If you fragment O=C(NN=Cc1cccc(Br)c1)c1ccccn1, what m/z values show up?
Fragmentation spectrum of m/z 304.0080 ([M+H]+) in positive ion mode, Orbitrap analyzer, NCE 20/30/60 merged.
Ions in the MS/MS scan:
[
78.033(7) [C5H4N+];
96.044(100);
105.044(15) [C6H5N2+];
172.960(4);
181.959(9) [C7H5BrN+];
182.955(7);
285.998(4) [C13H9BrN3+];
304.008(48) [C13H11BrN3O+]
]
